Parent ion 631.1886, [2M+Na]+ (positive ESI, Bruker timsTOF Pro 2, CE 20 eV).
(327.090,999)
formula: C14H16N4O2S
